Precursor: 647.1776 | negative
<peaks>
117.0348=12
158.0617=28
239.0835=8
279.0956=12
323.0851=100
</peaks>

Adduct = [2M-H]-
Formula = C15H14F2N2O4
Precursor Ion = C30H27F4N4O8-
Fragments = 323.0851 C15H13F2N2O4-
Rdbe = 9
Groups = carboxylic acid, amide, benzene ring
Smiles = Cc1nc(-c2ccccc2)oc1C(=O)NC(CC(F)F)C(=O)O
Instrument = Bruker timsTOF Pro 2
Collision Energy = 20/40/60 eV combined
Ccs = 238.3
